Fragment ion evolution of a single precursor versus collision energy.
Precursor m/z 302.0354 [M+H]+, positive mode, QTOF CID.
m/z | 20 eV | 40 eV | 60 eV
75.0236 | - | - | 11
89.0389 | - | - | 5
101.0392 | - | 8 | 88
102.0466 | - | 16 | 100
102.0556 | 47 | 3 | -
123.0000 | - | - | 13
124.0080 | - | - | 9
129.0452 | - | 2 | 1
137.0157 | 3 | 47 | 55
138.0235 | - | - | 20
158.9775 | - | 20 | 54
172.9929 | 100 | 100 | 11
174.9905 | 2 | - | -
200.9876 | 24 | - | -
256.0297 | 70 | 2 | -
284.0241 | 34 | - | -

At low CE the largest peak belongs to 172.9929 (C8H7Cl2+); by high CE, 102.0466 (C8H6+) is largest.
Annotate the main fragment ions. 284.0241 C13H12Cl2NO2+; 256.0297 C12H12Cl2NO+; 200.9876 C9H7Cl2O+; 172.9929 C8H7Cl2+; 158.9775 C7H5Cl2+; 138.0235 C8H7Cl+; 137.0157 C8H6Cl+; 123.0000 C7H4Cl+
What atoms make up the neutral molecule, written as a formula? C13H13Cl2NO3
Enter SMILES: O=C(CCc1cccc(Cl)c1Cl)NC1(C(=O)O)CC1
